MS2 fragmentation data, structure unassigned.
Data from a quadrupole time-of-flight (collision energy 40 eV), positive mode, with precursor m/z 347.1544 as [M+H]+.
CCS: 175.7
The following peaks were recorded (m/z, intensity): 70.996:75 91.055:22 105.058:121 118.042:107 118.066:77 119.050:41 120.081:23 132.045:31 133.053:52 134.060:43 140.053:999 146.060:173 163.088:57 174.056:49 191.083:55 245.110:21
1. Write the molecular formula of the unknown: C17H22N4O2S
2. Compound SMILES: CC(C)c1nc(CNCc2ccc(C(=O)NCC(N)=O)cc2)cs1
